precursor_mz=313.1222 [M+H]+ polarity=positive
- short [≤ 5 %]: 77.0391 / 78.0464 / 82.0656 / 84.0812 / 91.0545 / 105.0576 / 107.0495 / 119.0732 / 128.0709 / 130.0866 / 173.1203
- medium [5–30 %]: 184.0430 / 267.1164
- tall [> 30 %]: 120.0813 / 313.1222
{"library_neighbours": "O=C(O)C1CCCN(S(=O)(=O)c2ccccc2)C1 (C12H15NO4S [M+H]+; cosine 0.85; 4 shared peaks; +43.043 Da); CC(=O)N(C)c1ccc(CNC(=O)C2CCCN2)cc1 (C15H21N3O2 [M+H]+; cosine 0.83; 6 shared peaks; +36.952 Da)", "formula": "C14H20N2O4S", "fragments": "267.1164 C13H19N2O2S+; 184.0430 C8H10NO2S+; 120.0813 C8H10N+; 91.0545 C7H7+; 84.0812 C5H10N+", "groups": "carboxylic acid, tertiary amine, sulfonamide, benzene ring, pyrrolidine", "smiles": "c1(S(=O)(=O)NC)ccc(CN2CCCC2(C)C(=O)O)cc1", "name": "2-methyl-1-{[4-(methylsulfamoyl)phenyl]methyl}pyrrolidine-2-carboxylic acid", "instrument": "Bruker timsTOF Pro 2", "collision_energy": "20/40/60 eV combined", "ccs": "177.2"}
